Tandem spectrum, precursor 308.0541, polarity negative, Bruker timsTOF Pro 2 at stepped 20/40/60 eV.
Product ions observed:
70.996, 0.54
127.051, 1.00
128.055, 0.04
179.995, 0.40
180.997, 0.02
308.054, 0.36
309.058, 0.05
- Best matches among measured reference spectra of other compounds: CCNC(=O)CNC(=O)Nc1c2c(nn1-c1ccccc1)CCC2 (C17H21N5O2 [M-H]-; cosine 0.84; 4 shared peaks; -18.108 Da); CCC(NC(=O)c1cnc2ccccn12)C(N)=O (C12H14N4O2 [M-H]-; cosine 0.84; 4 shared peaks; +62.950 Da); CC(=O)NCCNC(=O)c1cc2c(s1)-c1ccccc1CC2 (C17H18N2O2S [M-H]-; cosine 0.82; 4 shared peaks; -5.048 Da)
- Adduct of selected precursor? [M-H]-
- Computed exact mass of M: 309.0606
- Which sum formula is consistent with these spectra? C13H15N3O2S2
- Calculated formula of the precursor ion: C13H14N3O2S2-
- Assign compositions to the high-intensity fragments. 179.995 C8H6NS2-, 127.051 C5H7N2O2-
- Anyone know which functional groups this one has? amide; thiophene; thiazole
- Canonical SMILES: Cc1nc(-c2ccsc2)sc1C(=O)NC(C)(C)C(N)=O
